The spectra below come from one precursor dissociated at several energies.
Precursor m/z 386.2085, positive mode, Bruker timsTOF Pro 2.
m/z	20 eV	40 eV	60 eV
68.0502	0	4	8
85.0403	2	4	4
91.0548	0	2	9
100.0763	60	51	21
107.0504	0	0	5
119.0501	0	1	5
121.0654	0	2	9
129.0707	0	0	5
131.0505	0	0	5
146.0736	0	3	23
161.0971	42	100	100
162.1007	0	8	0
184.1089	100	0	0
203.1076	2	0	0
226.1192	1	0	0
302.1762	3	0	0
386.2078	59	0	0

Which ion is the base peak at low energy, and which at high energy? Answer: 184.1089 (C8H14N3O2+) and 161.0971 (C11H13O+), respectively.
Which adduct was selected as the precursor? [M+H]+. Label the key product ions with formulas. 184.1089 C8H14N3O2+; 161.0971 C11H13O+; 146.0736 C8H8N3+; 100.0763 C5H10NO+. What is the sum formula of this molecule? C21H27N3O4. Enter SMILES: COc1ccc2c(c1)CCCC2CC(=O)N1CC(OC)CC1c1nnc(C)o1.
